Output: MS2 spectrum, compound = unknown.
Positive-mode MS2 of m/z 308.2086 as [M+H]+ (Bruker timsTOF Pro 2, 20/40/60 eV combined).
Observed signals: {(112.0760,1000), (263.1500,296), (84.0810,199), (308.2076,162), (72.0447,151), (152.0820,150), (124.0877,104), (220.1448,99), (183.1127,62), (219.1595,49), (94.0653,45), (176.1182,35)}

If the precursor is [M+H]+, then M = 308.2086 - 1.0073 = 307.2013 Da.
Against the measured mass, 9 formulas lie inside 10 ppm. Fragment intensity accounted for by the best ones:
C15H25N5O2 +1.6 ppm, 100%
C12H26FN5O3 -2.1 ppm, 80%
C13H30N3O3P -3.8 ppm, 77%
C10H26ClN9 +4.4 ppm, 89%
C13H24F3N5 +9.6 ppm, 93%
Second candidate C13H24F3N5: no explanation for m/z 183.1127. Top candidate C15H25N5O2: C9H15N2O2+.
Top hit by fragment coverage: C15H25N5O2 [+1.6 ppm, RDBE 6]
Major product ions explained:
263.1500 C13H19N4O2+, loss of dimethylamine or ethylamine (C2H7N)
220.1448 C12H18N3O+, loss of C3H8N2O
152.0820 C7H10N3O+, loss of C8H16N2O
124.0877 C6H10N3+, loss of C9H16N2O2
112.0760 C6H10NO+, loss of C9H16N4O
84.0810 C5H10N+, loss of C10H16N4O2; tetrahydropyridinium (piperidine type)
72.0447 C3H6NO+, loss of C12H20N4O
Here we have N4-(3-ethyl-1-methyl-1H-pyrazol-4-yl)-N1,N1-dimethylpiperidine-1,4-dicarboxamide, C15H25N5O2, whose SMILES is N(C(=O)C1CCN(C(=O)N(C)C)CC1)c1cn(C)nc1CC.
